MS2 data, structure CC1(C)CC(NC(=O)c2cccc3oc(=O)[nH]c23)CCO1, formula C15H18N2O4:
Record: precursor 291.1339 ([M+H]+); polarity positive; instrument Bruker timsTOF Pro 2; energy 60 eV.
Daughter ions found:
INTENSE	106.029	134.023	162.019
MODERATE	78.034	162.031
FAINT	67.053	80.012	93.069	101.040
